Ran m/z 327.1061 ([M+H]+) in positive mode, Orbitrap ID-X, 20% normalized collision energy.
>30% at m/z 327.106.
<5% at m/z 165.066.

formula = C14H13F3N4O2
fragments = 165.066 C8H9N2O2+
rdbe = 9
groups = amide; methoxy; pyridine; pyrimidine; trifluoromethyl
smiles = COc1cc(CNC(=O)c2cc(C(F)(F)F)nc(C)n2)ccn1
